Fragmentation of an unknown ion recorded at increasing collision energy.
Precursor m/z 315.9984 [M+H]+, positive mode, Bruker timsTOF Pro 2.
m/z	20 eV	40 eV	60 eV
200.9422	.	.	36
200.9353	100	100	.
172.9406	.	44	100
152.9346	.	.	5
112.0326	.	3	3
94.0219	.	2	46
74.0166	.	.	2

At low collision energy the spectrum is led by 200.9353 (C7H3BrFO+); at high energy, 172.9406 (C6H3BrF+) takes over.
FRAGMENTS: 200.9353 C7H3BrFO+; 172.9406 C6H3BrF+; 94.0219 C6H3F+
FORMULA: C12H11BrFNO3
SMILES: c1cc(F)cc(C(=O)N(CC(=O)O)C2CC2)c1Br
